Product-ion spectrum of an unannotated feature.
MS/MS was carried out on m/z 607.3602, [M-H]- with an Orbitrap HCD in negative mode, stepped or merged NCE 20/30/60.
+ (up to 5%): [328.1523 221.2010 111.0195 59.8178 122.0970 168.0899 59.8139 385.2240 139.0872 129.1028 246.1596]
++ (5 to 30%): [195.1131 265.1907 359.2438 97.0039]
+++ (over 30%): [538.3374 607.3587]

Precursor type [M-H]-; M(neutral) = 607.3602 + 1.0073 = 608.3675 Da.
Accurate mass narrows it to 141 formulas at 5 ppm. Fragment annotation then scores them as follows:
C27H49N10O4P -0.2 ppm, 97%
C32H52N2O9 +0.3 ppm, 97%
C33H48N6O5 -1.9 ppm, 97%
Peak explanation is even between C33H48N6O5 and C32H52N2O9. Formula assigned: C33H48N6O5 (-1.9 ppm, RDBE 13).
Candidate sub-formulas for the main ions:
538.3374 C30H44N5O4-, loss of C3H3NO
359.2438 C20H31N4O2-, loss of C13H16N2O3
265.1907 C15H25N2O2-, loss of C18H22N4O3
195.1131 C10H15N2O2-, loss of C23H32N4O3
Substructures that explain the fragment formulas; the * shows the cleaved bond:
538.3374 *C(=O)NC(CC1CCCCC1)C(=O)NC(C(=O)NCc1cccc(C(=O)N2CCC(CN)CC2)c1)C(C)CC
359.2438 *NC(C(=O)NCc1cccc(C(=O)N2CCC(CN)CC2)c1)C(C)CC
195.1131 *NC(=O)C(CC1CCCCC1)NC(*)=O
The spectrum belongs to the C33H48N6O5 compound CCC(C)C(NC(=O)C(CC1CCCCC1)NC(=O)c1ccno1)C(=O)NCc1cccc(C(=O)N2CCC(CN)CC2)c1.
